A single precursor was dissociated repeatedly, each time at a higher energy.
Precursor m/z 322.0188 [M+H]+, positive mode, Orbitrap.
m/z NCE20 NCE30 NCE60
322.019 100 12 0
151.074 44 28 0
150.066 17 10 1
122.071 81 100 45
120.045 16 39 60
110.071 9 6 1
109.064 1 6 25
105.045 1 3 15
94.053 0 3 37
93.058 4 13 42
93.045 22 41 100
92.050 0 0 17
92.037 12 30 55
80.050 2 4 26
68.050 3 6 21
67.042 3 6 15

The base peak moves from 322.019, C13H13BrN3O2+, at the lowest energy to 93.045, C5H5N2+, at the highest.
FRAGMENTS: 151.074 C7H9N3O+; 150.066 C7H8N3O+; 122.071 C6H8N3+; 120.045 C7H6NO+; 94.053 C5H6N2+; 93.045 C5H5N2+; 92.037 C5H4N2+; 68.050 C4H6N+
FORMULA: C13H12BrN3O2
SMILES: c1c[nH]c(C=NNC(=O)COc2ccc(Br)cc2)c1
